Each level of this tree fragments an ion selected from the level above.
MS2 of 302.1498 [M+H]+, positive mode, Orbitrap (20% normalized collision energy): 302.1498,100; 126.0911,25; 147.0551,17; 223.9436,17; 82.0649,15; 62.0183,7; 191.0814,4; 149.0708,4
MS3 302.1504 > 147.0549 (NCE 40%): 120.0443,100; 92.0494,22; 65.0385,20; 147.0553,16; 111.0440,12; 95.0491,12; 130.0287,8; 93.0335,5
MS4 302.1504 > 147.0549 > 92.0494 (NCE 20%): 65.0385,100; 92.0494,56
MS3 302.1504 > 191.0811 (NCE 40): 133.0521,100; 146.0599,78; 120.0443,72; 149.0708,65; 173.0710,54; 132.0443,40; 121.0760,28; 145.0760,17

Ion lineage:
C16H20N3O3+ -(C8H13NO2)-> C8H7N2O+ -(C2HNO)-> C6H6N+
C16H20N3O3+ -(C6H9NO)-> C10H11N2O2+
Formula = C16H19N3O3
Smiles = c1ccc2c(c1)OCC(c1noc(CC3CCNCC3)n1)O2
